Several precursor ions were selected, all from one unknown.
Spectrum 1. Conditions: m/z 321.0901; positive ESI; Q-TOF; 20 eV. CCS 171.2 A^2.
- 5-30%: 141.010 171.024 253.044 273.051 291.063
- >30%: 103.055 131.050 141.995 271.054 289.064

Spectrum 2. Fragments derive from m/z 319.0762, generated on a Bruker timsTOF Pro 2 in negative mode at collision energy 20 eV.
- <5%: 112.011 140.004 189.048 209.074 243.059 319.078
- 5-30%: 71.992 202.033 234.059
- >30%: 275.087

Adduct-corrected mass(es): 320.0828 from 321.0901 as [M+H]+; 320.0835 from 319.0762 as [M-H]-.
{"formula": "C15H16N2O4S", "fragments": "from the [M-H]- precursor, 275.087 C14H15N2O2S-; 243.059 C13H11N2OS-; 112.011 C4H4N2S-", "smiles": "COC(C)(C(=O)NCc1nc(C(=O)O)cs1)c1ccccc1", "name": "2-[(2-methoxy-2-phenylpropanamido)methyl]-1,3-thiazole-4-carboxylic acid"}
